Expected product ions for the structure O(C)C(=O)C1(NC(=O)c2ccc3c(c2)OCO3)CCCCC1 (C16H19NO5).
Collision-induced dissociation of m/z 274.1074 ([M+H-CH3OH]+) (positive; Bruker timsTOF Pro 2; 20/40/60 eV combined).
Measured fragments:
65.0389,2.9[C5H5+] 121.0294,23.5[C7H5O2+] 149.0242,100.0[C8H5O3+] 246.1129,14.8[C14H16NO3+]
Collision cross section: 160.5
